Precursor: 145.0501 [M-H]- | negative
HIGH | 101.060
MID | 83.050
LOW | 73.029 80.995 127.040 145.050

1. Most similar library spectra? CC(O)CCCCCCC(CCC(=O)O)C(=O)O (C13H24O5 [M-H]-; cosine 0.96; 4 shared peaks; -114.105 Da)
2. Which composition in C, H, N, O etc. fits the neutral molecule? C6H10O4
3. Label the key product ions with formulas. 127.040 C6H7O3-; 101.060 C5H9O2-; 83.050 C5H7O-
4. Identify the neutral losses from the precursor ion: H2O (water) to 127.040; CO2 (carbon dioxide) to 101.060
5. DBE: 2
6. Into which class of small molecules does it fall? Fatty acids and conjugates
7. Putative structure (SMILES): CC(CCC(=O)O)C(=O)O
8. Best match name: 2-METHYLGLUTARIC ACID
9. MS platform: Orbitrap ID-X
10. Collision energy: 30% (normalized)
